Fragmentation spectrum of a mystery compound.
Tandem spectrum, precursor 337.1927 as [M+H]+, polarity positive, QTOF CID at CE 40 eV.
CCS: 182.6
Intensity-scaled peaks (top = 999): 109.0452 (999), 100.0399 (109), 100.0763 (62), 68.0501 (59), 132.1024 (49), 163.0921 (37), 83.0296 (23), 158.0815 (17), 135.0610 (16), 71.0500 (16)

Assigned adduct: [M+H]+. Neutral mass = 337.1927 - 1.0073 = 336.1854 Da.
The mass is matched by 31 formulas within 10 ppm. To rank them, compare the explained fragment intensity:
C18H25FN2O3 +1.5 ppm, 100%
C12H26FN6O2P +4.6 ppm, 96%
C11H22F2N8O2 +6.1 ppm, 96%
C14H21FN8O +9.5 ppm, 87%
We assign C18H25FN2O3, which fits the MS/MS peaks best (+1.5 ppm; RDBE = 7).
Explained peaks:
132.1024 C6H14NO2+, loss of C12H12FNO
109.0452 C7H6F+, loss of C11H20N2O3; fluorobenzyl
100.0763 C5H10NO+, loss of C13H16FNO2
100.0399 C4H6NO2+, loss of C14H20FNO
68.0501 C4H6N+, loss of C14H20FNO3
Structure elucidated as COC1CN(C(=O)NC(c2ccc(F)cc2)C2CCC2)CC1OC; its formula is C18H25FN2O3.
